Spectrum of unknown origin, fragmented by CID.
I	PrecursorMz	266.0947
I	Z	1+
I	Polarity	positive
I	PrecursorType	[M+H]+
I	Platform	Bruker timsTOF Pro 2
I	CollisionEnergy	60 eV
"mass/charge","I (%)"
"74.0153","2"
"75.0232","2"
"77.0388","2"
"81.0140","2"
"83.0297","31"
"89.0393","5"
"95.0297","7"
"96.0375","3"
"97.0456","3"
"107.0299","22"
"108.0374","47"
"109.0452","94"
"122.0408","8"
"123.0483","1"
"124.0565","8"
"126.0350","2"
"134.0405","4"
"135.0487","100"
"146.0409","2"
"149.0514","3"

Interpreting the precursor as [M+H]+ gives M = 266.0947 - 1.0073, i.e. 265.0874 Da.
Accurate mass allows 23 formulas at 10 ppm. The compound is C12H12FN3O3 (+4.4 ppm, 8 rings plus double bonds).
Annotated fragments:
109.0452 C7H6F+, loss of C5H7N3O3; fluorobenzyl
108.0374 C7H5F+, loss of C5H8N3O3
107.0299 C7H4F+, loss of C5H9N3O3
97.0456 C6H6F+, loss of C6H7N3O3
95.0297 C6H4F+, loss of C6H9N3O3
Assign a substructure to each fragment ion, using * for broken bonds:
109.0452 *Cc1ccc(F)cc1
108.0374 *Cc1ccc(F)cc1
107.0299 *Cc1ccc(F)cc1
97.0456 *c1ccc(F)cc1
Annotation: CNC(=O)Cn1c(Cc2ccc(F)cc2)noc1=O, C12H12FN3O3
